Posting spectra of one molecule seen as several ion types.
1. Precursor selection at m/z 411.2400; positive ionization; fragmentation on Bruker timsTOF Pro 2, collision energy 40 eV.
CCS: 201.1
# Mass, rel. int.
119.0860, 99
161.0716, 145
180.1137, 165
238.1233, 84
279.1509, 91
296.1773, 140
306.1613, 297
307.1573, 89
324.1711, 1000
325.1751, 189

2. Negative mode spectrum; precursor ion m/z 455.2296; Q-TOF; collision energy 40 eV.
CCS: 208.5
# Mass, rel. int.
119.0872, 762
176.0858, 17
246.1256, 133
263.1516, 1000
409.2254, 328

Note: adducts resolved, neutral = 410.2327 from 411.2400 as [M+H]+; 410.2314 from 455.2296 as [M+HCOO]-.
{"formula": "C23H30N4O3", "fragments": "from the [M+HCOO]- precursor, 409.2254 C23H29N4O3-, 263.1516 C13H19N4O2-, 246.1256 C13H16N3O2-, 119.0872 C9H11-", "smiles": "c1cc(CC(=O)NCC2CCn3ncc(C(=O)N4CCOCC4)c3C2)ccc1CC", "name": "2-(4-ethylphenyl)-N-{[3-(morpholine-4-carbonyl)-4H,5H,6H,7H-pyrazolo[1,5-a]pyridin-5-yl]methyl}acetamide"}
